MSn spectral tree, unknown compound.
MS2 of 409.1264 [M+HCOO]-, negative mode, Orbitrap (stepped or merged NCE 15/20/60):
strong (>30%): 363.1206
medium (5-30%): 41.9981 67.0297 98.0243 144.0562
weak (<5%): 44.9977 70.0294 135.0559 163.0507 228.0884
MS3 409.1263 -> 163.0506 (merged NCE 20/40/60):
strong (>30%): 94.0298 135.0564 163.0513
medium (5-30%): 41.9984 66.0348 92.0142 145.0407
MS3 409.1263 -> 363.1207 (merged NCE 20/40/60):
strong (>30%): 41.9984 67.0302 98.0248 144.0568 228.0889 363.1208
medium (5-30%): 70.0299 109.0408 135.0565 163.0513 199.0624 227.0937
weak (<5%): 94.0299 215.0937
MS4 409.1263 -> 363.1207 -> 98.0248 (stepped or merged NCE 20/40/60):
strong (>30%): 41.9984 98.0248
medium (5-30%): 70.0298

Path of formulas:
C19H17N6O5- -(C11H10N4O3)-> C8H7N2O2-
C19H17N6O5- -(CH2O2)-> C18H15N6O3-
formula: C18H16N6O3
smiles: O=C(CCc1nc(-c2ccco2)no1)NCc1ccnc(-n2ccnc2)c1
